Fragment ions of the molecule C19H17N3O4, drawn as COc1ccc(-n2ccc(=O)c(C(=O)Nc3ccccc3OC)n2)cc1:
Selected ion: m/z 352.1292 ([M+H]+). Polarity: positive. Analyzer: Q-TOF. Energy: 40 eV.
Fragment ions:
201.067|100 [C11H9N2O2+] 147.068|73 175.064|57 146.061|47
158.048|42 [C9H6N2O+] 174.056|36 132.045|35 [C8H6NO+] 334.119|26 [C19H16N3O3+]
160.040|20 142.053|15 [C9H6N2+] 229.062|11 [C12H9N2O3+] 130.053|10
Collision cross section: 182.5
